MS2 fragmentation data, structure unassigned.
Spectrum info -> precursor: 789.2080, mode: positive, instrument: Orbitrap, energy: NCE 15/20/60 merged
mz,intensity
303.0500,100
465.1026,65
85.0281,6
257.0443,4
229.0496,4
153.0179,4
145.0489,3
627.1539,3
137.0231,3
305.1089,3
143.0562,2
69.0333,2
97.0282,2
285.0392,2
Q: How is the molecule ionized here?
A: [M+H]+
Q: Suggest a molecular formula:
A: C33H40O22
Q: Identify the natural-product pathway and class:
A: Shikimates and Phenylpropanoids; Flavonoids; Flavonols
Q: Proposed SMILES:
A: O=c1c(OC2OC(CO)C(O)C(O)C2O)c(-c2ccc(O)c(O)c2)oc2cc(OC3OC(COC4OC(CO)C(O)C(O)C4O)C(O)C(O)C3O)cc(O)c12
Q: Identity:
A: Quercetin 3-O-beta-D-glucose-7-O-beta-D-gentiobioside
